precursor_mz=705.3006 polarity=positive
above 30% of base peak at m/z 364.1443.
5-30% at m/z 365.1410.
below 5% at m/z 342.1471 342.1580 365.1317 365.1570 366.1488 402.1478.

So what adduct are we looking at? [2M+Na]+. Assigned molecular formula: C19H20FN3O2. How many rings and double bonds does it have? 11. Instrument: Bruker timsTOF Pro 2. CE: 20/40/60 eV combined. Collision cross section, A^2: 258.2.
